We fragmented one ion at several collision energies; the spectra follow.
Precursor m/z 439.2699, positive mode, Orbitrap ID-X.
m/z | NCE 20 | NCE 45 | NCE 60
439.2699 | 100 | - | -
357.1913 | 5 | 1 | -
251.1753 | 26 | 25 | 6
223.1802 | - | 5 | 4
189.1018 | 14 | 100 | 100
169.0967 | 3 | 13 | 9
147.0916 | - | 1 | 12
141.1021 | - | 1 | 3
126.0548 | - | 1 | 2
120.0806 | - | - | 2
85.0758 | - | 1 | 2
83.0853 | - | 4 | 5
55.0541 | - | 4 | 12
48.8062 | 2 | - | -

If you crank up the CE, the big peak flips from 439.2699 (C25H35N4O3+) to 189.1018 (C11H13N2O+).
ADDUCT: [M+H]+
FRAGMENTS: 251.1753 C14H23N2O2+, 189.1018 C11H13N2O+, 169.0967 C8H13N2O2+, 147.0916 C9H11N2+, 55.0541 C4H7+
FORMULA: C25H34N4O3
SMILES: CC(=O)N1CCc2cc(N3CC(C(=O)N4CCN(C5CCCCC5)CC4)CC3=O)ccc21
NAME: 1-(1-ACETYL-2,3-DIHYDRO-1H-INDOL-5-YL)-4-(4-CYCLOHEXYLPIPERAZINE-1-CARBONYL)PYRROLIDIN-2-ONE
